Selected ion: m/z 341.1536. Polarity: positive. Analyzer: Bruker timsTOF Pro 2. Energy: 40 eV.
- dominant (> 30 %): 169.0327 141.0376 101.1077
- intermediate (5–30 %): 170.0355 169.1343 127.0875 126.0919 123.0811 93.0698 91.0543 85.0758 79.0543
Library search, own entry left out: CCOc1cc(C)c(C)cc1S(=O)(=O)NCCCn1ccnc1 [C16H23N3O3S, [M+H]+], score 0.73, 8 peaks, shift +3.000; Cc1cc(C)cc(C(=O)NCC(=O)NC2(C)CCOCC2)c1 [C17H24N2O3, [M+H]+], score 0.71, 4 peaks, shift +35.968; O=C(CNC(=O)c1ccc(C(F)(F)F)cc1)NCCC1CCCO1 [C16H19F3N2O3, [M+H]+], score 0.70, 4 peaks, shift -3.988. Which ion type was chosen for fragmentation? [M+H]+. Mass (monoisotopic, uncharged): 340.1457. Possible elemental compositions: C16H30ClFS2 (+0.5 ppm), C16H24N2O4S (+1.9 ppm), C16H24F4OS (-6.1 ppm), C12H17F5N6 (+8.3 ppm), C14H23F3N2O2S (+9.1 ppm); 59 CHNOPSFCl formulas within 10 ppm. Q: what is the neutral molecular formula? C16H24N2O4S. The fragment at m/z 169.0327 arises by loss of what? C8H16N2O2. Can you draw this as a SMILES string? CCOc1cc(C)c(C)cc1S(=O)(=O)N1CCN(C(C)=O)CC1. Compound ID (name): 1-[4-(2-ethoxy-4,5-dimethylbenzenesulfonyl)piperazin-1-yl]ethan-1-one.
